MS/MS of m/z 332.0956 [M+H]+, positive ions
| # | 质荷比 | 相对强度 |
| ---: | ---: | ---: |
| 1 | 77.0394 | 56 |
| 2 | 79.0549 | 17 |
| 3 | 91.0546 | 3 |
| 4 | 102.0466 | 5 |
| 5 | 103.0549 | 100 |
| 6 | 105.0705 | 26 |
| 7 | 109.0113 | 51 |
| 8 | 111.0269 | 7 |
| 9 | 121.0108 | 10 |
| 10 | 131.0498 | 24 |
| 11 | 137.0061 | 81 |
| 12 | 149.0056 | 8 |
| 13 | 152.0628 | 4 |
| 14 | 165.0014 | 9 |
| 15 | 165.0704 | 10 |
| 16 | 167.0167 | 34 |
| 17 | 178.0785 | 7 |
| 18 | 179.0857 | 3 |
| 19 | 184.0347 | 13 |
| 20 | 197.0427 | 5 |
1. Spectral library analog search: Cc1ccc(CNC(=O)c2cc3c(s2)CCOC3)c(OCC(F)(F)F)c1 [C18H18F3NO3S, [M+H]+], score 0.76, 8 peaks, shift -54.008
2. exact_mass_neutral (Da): 331.0878
3. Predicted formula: C17H17NO4S
4. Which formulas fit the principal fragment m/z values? 167.0167 C8H7O2S+; 137.0061 C7H5OS+; 131.0498 C9H7O+; 109.0113 C6H5S+; 105.0705 C8H9+; 103.0549 C8H7+; 79.0549 C6H7+; 77.0394 C6H5+
5. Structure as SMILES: c1(C(=O)NCCc2cccc(C(=O)O)c2)cc2c(s1)CCOC2
6. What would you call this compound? 3-[2-({4H,6H,7H-thieno[3,2-c]pyran-2-yl}formamido)ethyl]benzoic acid
7. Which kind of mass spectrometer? Bruker timsTOF Pro 2
8. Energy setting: 60 eV
9. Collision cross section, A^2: 171.3
